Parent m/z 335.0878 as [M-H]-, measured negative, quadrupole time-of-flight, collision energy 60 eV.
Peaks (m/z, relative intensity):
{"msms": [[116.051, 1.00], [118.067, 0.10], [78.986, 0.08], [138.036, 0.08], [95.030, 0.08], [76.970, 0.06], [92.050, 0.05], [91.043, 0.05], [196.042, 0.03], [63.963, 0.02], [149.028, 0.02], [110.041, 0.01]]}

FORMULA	C16H17FN2O3S
SMILES	CC(NC(=O)c1ccc(F)cc1)c1ccccc1NS(C)(=O)=O
